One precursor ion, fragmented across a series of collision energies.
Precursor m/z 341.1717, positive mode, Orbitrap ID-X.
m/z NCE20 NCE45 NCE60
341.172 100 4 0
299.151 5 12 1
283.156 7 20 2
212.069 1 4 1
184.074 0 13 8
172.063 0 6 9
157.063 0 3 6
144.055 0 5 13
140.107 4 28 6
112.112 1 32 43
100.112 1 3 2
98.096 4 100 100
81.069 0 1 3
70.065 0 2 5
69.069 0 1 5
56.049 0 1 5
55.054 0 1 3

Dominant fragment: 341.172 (C17H21N6O2+) at low energy, 98.096 (C6H12N+) at high energy.
1. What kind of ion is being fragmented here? [M+H]+
2. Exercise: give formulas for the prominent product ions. 184.074 C10H8N4+; 144.055 C8H6N3+; 140.107 C8H14NO+; 112.112 C7H14N+; 98.096 C6H12N+
3. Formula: C17H20N6O2
4. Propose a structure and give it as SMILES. CC1CCCN(C(=O)Cn2c(-c3nonc3N)nc3ccccc32)C1
